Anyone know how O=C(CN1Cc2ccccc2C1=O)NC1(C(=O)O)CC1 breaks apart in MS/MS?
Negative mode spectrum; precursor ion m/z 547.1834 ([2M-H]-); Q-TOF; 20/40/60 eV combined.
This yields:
+++ 30-100%	273.0883 [C14H13N2O4-]
++ 5-30%	100.0396 [C4H6NO2-]
+ 0-5%	132.0452 [C8H6NO-]
CCS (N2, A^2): 220.8
